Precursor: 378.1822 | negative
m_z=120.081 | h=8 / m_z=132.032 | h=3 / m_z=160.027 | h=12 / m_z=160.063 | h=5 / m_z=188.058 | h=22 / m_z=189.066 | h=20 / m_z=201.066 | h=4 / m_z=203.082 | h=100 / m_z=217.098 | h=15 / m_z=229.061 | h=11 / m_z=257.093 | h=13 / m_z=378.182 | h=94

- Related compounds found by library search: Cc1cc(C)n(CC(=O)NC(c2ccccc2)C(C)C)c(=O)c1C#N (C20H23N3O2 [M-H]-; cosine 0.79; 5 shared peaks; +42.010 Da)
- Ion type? [M-H]-
- Neutral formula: C22H25N3O3
- Determine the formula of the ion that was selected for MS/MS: C22H24N3O3-
- Product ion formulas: 257.093 C14H13N2O3-, 229.061 C12H9N2O3-, 217.098 C12H13N2O2-, 203.082 C11H11N2O2-, 189.066 C10H9N2O2-, 188.058 C10H8N2O2-, 160.063 C9H8N2O-, 120.081 C8H10N-
- Structural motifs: amide, benzene ring, imidazole
- What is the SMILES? c12cc3c(cc1n(CC(=O)Nc1ccc(CC)cc1)c(C(C)C)n2)OCCO3
- Which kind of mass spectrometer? Orbitrap ID-X
- Energy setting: stepped or merged NCE 20/45/60
